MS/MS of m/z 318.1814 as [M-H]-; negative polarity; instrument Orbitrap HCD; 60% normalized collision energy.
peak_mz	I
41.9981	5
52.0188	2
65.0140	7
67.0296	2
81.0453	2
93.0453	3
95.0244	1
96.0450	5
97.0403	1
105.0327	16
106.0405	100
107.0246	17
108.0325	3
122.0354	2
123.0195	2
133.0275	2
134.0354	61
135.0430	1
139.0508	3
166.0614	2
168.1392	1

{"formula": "C17H25N3O3", "smiles": "COC(=O)C1c2cn[nH]c2CN1C(=O)CCC1CCCCCC1"}
